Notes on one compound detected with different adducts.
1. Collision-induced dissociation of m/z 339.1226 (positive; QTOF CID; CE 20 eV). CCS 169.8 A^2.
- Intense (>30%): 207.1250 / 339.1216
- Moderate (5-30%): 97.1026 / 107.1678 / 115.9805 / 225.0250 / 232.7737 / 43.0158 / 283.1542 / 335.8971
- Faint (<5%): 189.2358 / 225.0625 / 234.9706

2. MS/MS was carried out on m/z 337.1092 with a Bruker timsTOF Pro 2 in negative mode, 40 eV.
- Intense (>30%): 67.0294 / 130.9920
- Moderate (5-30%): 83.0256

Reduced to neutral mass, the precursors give 338.1153 from 339.1226 as [M+H]+, 338.1165 from 337.1092 as [M-H]-.
State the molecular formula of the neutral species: C13H18N6O3S. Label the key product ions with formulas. from the [M-H]- precursor, 130.9920 C3H3N2O2S-; 67.0294 C3H3N2-. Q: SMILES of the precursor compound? S(=O)(=O)(NC1CCCN(c2cc(C)nn2C)C1=O)c1c[nH]cn1.
